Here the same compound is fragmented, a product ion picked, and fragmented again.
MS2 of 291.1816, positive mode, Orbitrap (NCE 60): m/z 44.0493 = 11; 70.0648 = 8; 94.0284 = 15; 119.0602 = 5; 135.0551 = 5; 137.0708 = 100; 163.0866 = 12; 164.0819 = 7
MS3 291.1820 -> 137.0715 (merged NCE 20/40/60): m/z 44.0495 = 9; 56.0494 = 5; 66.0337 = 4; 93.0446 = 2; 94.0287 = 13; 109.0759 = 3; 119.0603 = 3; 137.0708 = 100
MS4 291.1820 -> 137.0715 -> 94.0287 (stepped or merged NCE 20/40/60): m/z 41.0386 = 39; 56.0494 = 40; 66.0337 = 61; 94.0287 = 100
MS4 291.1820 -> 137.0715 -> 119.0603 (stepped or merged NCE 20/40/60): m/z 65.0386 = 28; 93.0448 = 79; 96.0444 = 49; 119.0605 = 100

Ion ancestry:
C15H23N4O2+ -(C8H14N2O)-> C7H9N2O+ -(C2H5N)-> C5H4NO+
C15H23N4O2+ -(C8H14N2O)-> C7H9N2O+ -(H2O)-> C7H7N2+
Adduct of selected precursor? [M+H]+. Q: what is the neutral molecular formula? C15H22N4O2. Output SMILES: CCOc1cccc(N2CCN(C(=O)NC3CC3)CC2)n1.
